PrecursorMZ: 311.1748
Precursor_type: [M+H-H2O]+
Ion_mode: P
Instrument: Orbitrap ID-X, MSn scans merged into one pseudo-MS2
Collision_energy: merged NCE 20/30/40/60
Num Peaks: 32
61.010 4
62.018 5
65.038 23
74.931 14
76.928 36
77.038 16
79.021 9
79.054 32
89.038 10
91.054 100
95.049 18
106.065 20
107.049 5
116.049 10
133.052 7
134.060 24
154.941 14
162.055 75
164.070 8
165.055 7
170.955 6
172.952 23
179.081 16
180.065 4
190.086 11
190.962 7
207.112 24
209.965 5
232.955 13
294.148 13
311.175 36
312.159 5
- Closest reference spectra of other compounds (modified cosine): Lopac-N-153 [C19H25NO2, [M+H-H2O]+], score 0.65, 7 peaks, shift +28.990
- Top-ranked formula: C19H24N2O3
- Give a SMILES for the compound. CC(CCc1ccccc1)NCC(O)c1ccc(O)c(C(N)=O)c1
- Compound: labetalol
